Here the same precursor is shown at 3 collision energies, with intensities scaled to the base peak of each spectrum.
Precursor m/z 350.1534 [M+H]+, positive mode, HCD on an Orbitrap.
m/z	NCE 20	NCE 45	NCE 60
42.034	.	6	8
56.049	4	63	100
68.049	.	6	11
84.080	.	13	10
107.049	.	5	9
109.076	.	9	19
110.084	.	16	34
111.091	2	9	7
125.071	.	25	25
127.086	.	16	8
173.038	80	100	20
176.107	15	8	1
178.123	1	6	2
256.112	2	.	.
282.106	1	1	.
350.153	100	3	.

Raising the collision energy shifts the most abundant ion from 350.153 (C17H24N3O3S+) to 56.049 (C3H6N+).
Fragments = 176.107 C11H14NO+; 173.038 C6H9N2O2S+; 110.084 C6H10N2+; 109.076 C6H9N2+; 84.080 C5H10N+; 68.049 C4H6N+; 56.049 C3H6N+
Formula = C17H23N3O3S
Name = 4-{1-[(1,3,5-trimethyl-1H-pyrazol-4-yl)sulfonyl]piperidin-4-yl}phenol
Smiles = Cc1nn(C)c(C)c1S(=O)(=O)N1CCC(c2ccc(O)cc2)CC1
